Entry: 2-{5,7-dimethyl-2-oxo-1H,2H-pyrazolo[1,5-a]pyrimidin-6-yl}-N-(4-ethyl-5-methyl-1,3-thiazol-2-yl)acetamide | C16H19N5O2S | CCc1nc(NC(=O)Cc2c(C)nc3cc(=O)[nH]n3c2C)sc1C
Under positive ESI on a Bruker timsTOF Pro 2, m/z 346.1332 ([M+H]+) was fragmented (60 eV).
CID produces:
77.040 6
80.050 5
92.050 12
94.066 28
101.043 6
104.050 4
106.053 3
107.060 5
109.077 3
116.054 3
121.077 47
127.033 5
128.041 29
131.061 4
143.064 48
148.088 45
149.075 20
159.056 3
176.082 100
204.077 14
Ion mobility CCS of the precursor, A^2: 186.5
